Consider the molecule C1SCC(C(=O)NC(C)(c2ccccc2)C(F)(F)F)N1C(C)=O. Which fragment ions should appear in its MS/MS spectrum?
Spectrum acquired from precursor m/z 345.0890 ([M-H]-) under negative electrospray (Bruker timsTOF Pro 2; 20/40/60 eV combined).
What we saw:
(68.9958 19)
(84.0453 3)
(187.0879 23)
(229.0971 3)
(233.0749 3)
(243.0752 2)
(257.0918 63)
(269.0907 4)
(274.0518 13)
(303.0791 100)
(345.0892 52)
